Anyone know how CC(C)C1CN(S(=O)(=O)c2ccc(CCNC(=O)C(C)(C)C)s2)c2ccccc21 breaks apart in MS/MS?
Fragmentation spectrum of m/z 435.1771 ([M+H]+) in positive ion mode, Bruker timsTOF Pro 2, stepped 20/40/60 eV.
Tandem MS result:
BIG PEAKS [over 30%]:
118.0660 / 161.1208
MID-SIZE PEAKS [5 to 30%]:
160.1131 / 435.1780 / 224.0753
SMALL PEAKS [up to 5%]:
91.0548 / 176.1078 / 117.0583
